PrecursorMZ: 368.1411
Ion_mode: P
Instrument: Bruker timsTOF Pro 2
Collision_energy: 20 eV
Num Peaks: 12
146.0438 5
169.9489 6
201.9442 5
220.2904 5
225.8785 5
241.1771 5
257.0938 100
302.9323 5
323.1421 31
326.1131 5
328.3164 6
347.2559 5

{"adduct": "[M+H]+", "candidate_formulas": "C20H18FN3O3 (+1.6 ppm), C18H18ClN7 (+7.1 ppm), C10H22FN9OS2 (-9.4 ppm); 90 CHNOPSFCl formulas within 10 ppm", "formula": "C20H18FN3O3", "fragments": "257.0938 C14H13N2O3+", "rdbe": "13", "smiles": "Cc1noc(C)c1CC(=O)Nc1cccc(C(=O)Nc2ccccc2F)c1", "name": "3-[2-(3,5-dimethyl-1,2-oxazol-4-yl)acetamido]-N-(2-fluorophenyl)benzamide"}
